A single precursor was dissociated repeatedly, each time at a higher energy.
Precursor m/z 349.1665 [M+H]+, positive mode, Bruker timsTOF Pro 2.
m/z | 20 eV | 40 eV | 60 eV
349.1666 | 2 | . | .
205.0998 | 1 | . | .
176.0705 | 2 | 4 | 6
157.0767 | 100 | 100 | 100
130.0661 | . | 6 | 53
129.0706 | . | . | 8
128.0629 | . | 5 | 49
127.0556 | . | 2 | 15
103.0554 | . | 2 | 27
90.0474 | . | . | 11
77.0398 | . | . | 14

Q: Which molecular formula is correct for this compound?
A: C20H20N4O2
Q: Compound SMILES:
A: c1(CNC(=O)c2cc3c([nH]c2=O)CCCC3)ccc(-n2cccn2)cc1
